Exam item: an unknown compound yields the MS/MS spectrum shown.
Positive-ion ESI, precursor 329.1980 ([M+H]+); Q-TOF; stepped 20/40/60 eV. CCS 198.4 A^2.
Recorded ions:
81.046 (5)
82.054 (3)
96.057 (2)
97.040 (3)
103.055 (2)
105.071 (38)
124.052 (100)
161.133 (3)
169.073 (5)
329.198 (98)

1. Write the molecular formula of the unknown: C18H24N4O2
2. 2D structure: Cc1ccccc1C(CC(C)C)NC(=O)C(=O)Nc1cnn(C)c1
3. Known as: N'-[3-methyl-1-(2-methylphenyl)butyl]-N-(1-methyl-1H-pyrazol-4-yl)ethanediamide
